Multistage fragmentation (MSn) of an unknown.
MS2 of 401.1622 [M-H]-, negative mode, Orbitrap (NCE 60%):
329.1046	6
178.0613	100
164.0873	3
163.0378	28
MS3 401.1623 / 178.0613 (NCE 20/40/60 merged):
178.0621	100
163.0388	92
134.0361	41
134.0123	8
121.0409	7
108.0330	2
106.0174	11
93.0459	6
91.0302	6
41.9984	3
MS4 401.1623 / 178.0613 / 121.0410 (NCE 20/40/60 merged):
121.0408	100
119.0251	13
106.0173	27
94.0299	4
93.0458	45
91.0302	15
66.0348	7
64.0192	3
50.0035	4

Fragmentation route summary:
C20H22FN4O4-, minus C12H14FNO2 gives C8H8N3O2-, minus C2H3NO gives C6H5N2O-
Give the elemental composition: C20H23FN4O4
Top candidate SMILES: COCCCn1c(C(=O)Nc2ccc(C)c(F)c2)cc2c(=O)n(C)c(=O)n(C)c21
